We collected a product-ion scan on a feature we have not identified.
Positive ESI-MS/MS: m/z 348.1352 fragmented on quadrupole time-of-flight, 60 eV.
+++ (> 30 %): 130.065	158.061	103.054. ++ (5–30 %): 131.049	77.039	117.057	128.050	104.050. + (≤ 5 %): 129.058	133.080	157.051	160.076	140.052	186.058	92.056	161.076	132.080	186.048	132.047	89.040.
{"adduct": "[M+H]+", "formula": "C20H17N3O3", "smiles": "Cc1nc(-c2ccco2)ccc1C(=O)Nc1ccc2c(c1)CCC(=O)N2"}
